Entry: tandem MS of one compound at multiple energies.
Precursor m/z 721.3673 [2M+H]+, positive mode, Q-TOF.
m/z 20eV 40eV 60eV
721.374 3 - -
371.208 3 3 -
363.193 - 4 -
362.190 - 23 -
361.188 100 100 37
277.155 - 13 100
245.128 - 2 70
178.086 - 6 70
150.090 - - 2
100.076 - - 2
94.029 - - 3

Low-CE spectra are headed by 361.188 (C18H25N4O4+); high-CE spectra are headed by 277.155 (C15H21N2O3+).
For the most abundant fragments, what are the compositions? 361.188 C18H25N4O4+; 277.155 C15H21N2O3+; 245.128 C14H17N2O2+; 178.086 C10H12NO2+. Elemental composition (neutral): C18H24N4O4. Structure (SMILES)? COC1CC(c2nnc(C)o2)N(C(=O)c2cc(O)nc(CC(C)C)c2)C1.
